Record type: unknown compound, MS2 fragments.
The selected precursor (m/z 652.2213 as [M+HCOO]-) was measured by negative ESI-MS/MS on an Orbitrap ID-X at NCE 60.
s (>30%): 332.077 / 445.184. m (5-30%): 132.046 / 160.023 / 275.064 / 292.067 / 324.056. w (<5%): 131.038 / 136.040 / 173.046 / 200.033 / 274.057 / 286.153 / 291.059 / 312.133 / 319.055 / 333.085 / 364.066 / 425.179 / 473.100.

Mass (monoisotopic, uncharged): 607.2229
For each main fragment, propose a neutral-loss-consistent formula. 275.064 C17H11N2S-; 160.023 C9H6NS-; 132.046 C8H6NO-
What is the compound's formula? C32H32F3N5O2S
double_bond_equivalents: 18
Groups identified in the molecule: amide; tertiary amine; benzene ring; pyridine; piperazine; thiophene; trifluoromethyl
Structure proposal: CCN1CCN(Cc2ccc(NC(=O)c3ccc(C)c(NC(=O)c4cncc(-c5cccs5)c4)c3)cc2C(F)(F)F)CC1
Common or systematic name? ALW-II-41-27
